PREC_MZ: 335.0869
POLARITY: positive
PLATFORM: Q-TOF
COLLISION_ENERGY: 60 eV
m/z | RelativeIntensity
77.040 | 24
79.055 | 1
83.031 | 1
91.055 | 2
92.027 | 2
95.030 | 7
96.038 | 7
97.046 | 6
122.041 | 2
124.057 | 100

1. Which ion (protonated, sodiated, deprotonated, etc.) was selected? [M+H]+
2. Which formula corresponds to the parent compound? C16H15FN2O3S
3. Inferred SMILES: COc1ccccc1S(=O)(=O)N(CCC#N)c1ccc(F)cc1
4. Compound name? N-(2-cyanoethyl)-N-(4-fluorophenyl)-2-methoxybenzene-1-sulfonamide
